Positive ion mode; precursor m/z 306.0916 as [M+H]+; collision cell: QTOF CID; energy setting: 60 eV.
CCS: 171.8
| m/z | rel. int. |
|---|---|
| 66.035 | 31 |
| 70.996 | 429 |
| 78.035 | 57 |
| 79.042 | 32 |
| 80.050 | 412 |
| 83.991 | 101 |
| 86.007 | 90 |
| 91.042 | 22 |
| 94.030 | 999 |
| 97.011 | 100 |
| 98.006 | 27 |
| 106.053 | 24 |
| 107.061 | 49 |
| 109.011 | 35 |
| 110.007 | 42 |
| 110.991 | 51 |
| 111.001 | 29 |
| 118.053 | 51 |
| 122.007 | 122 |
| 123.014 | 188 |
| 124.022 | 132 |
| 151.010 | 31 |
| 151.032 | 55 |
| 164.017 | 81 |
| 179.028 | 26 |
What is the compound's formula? C14H15N3O3S. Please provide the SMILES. CC(C)(C)c1nn(Cc2csc(-c3ccoc3)n2)c(=O)o1.
